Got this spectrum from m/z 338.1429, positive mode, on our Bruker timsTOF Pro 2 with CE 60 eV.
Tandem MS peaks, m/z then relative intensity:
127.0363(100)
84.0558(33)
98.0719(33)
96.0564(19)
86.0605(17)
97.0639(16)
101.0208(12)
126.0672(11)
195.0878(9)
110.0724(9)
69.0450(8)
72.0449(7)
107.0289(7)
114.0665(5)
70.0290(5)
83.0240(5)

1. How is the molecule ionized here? [M+H]+
2. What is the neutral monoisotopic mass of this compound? 337.1350
3. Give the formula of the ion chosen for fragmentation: C15H18F2N5O2+
4. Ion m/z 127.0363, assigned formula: C7H5F2+
5. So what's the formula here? C15H17F2N5O2
6. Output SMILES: Cn1cnnc1C1CN(C(=O)NCc2ccc(F)c(F)c2)CCO1
